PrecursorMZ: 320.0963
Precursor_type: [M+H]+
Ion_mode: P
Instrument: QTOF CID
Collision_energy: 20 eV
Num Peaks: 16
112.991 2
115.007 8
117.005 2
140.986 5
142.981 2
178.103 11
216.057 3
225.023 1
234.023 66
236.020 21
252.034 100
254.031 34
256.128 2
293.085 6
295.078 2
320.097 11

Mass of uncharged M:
319.0888
Looking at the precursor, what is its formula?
C16H16ClFN3O+
MS2 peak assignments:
252.034 C11H8ClFN3O+, 234.023 C11H6ClFN3+, 178.103 C11H13FN+, 140.986 C5H2ClN2O+
Write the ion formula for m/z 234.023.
C11H6ClFN3+
Single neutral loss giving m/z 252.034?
C5H8
Elemental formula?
C16H15ClFN3O
How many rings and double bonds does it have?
10
Which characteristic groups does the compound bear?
amide; benzene ring; pyrimidine; aryl fluoride; aryl chloride
Output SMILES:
O=C(c1ncncc1Cl)N(c1ccc(F)cc1)C1CCCC1
Name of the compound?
5-chloro-N-cyclopentyl-N-(4-fluorophenyl)pyrimidine-4-carboxamide
